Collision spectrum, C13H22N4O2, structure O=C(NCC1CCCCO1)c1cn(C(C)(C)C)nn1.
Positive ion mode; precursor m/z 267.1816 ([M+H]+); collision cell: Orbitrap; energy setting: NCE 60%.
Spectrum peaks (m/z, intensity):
s (above 30% of base peak): 43.018 / 57.070 / 79.054 / 81.070
m (5-30%): 41.038 / 42.034 / 53.038 / 55.054 / 56.049 / 57.033 / 67.054 / 68.013 / 71.060 / 85.065 / 96.019 / 98.096
